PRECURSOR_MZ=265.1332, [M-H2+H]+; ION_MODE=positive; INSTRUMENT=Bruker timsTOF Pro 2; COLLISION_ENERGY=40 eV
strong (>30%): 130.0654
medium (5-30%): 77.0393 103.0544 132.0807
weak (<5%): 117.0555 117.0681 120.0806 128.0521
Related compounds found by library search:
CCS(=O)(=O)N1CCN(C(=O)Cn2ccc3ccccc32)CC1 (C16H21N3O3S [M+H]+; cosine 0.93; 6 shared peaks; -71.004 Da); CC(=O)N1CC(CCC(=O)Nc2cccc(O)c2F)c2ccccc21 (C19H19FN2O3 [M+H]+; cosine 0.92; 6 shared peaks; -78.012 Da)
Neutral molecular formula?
C17H18N2O
Give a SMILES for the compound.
Cc1ccc(NC(=O)CN2CCc3ccccc32)cc1
